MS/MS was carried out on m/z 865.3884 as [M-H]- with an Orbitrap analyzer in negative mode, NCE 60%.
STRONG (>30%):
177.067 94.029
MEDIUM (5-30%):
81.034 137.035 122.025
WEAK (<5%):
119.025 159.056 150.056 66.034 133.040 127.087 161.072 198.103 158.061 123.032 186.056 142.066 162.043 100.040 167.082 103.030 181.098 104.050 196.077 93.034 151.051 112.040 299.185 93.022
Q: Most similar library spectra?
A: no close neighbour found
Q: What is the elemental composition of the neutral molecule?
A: C45H54N8O10
Q: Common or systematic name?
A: Pristinamycin IA
Q: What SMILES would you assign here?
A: CCC1NC(=O)C(NC(=O)c2ncccc2O)C(C)OC(=O)C(c2ccccc2)NC(=O)C2CC(=O)CCN2C(=O)C(Cc2ccc(N(C)C)cc2)N(C)C(=O)C2CCCN2C1=O
